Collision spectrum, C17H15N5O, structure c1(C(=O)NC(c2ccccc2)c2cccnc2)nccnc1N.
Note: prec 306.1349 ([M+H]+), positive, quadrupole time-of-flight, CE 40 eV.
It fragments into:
Strong [above 30% of base peak]: 167.073 [C12H9N+]; 168.081 [C12H10N+] | Medium [5-30%]: 141.070 | Weak [below 5%]: 211.086 [C13H11N2O+]
